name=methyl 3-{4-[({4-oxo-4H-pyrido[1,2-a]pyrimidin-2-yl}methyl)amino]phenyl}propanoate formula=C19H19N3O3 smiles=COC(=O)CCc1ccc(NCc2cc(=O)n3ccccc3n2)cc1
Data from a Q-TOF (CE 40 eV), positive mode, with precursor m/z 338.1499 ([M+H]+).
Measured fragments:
105.045, 58 / 106.065, 496 C7H8N+ /
118.066, 70 C8H8N+ / 121.040, 51 /
121.076, 64 / 131.061, 588 C8H7N2+ /
132.068, 291 C8H8N2+ / 133.076, 51 C8H9N2+ /
142.066, 116 C10H8N+ / 159.056, 1000 C9H7N2O+ /
170.061, 499 / 184.077, 79 /
212.072, 83 / 216.103, 55 /
222.103, 124 C14H12N3+ / 236.119, 78 C15H14N3+ /
244.098, 93 / 246.104, 57 C16H12N3+ /
264.114, 119 C16H14N3O+
CCS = 176.0
